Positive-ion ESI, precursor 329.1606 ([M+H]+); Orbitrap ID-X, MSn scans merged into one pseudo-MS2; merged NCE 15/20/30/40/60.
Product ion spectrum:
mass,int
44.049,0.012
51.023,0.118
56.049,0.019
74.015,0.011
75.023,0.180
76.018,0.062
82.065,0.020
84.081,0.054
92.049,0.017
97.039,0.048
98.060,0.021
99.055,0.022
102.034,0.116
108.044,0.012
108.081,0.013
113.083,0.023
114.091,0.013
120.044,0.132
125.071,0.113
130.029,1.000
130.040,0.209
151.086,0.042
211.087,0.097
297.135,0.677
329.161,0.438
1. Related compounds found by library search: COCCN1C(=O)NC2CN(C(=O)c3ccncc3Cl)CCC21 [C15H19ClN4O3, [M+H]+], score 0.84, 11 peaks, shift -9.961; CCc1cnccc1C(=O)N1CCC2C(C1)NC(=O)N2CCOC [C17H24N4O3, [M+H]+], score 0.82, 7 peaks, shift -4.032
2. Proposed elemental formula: C17H20N4O3
3. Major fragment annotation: 297.135 C16H17N4O2+, 211.087 C13H11N2O+, 130.029 C8H4NO+, 125.071 C6H9N2O+, 120.044 C7H6NO+, 102.034 C7H4N+, 75.023 C6H3+, 51.023 C4H3+
4. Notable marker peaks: 84.081 = tetrahydropyridinium (piperidine type)
5. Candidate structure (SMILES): COCCN1C(=O)NC2CN(C(=O)c3cccc(C#N)c3)CCC21
6. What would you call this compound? 3-[(3aR,7aS)-1-(2-methoxyethyl)-2-oxo-octahydro-1H-imidazo[4,5-c]pyridine-5-carbonyl]benzonitrile
